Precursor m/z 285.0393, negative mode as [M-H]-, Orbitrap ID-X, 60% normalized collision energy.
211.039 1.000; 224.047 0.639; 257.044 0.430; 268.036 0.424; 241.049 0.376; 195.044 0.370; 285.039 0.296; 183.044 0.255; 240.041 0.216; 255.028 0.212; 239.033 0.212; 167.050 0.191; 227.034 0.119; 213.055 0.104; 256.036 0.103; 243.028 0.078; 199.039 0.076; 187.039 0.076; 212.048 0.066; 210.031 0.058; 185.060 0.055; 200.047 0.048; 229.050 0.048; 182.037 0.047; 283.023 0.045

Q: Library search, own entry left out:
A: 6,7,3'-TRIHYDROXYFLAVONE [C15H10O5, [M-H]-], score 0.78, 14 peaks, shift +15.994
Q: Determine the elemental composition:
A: C15H10O6
Q: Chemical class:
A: Anthraquinones
Q: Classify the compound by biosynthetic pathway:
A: Polyketides > Polycyclic aromatic polyketides
Q: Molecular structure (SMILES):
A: O=C1c2cc(O)cc(O)c2C(=O)c2c(O)cc(CO)cc21
Q: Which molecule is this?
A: Citreorosein
Q: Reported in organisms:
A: Hamigera avellanea, Rumex nepalensis and 4 more
